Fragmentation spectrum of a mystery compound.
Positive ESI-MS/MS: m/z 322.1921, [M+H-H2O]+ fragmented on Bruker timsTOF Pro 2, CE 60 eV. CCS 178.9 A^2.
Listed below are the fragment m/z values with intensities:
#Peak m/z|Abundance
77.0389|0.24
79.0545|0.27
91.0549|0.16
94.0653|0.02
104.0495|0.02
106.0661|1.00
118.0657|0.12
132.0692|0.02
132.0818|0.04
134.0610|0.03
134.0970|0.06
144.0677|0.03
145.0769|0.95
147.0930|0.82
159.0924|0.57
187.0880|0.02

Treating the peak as [M+H-H2O]+ leaves a neutral of 322.1921 + 17.0033 = 339.1954 Da.
The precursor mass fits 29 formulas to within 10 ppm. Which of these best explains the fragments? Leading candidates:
C17H26FN3O3 -1.3 ppm, 99%
C20H25N3O2 +2.1 ppm, 99%
C13H22FN9O +6.6 ppm, 99%
C17H29N3O2S -7.8 ppm, 99%
Coverage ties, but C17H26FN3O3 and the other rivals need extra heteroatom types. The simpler C20H25N3O2 is right (+2.1 ppm; RDBE 10).
Main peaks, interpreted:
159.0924 C10H11N2+, loss of C10H13NO
147.0930 C9H11N2+, loss of C11H13NO
145.0769 C9H9N2+, loss of C11H15NO
106.0661 C7H8N+, loss of C13H16N2O
91.0549 C7H7+, loss of C13H17N3O
79.0545 C6H7+, loss of C14H17N3O
77.0389 C6H5+, loss of C14H19N3O; phenyl
Which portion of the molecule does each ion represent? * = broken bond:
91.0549 *c1ccc(C)cc1*
79.0545 *c1ccccc1
77.0389 *c1ccccc1
Taken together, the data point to CC(C)N(C(=O)CNc1cc(C)ccc1NC(C)=O)c1ccccc1 (C20H25N3O2).
